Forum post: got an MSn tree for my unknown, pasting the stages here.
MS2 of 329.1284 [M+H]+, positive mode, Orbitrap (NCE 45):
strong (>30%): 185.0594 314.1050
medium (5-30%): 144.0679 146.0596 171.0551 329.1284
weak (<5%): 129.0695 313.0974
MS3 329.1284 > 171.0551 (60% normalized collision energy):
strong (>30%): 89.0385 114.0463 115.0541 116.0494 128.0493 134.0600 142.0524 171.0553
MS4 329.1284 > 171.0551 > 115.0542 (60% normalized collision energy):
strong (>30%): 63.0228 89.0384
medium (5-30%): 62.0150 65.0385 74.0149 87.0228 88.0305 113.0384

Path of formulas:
C21H17N2O2+ -(C11H10O)-> C10H7N2O+ -(CN2O)-> C9H7+
FORMULA	C21H16N2O2
SMILES	COc1cc2ccccc2cc1C(=O)Nc1cccc2ncccc12
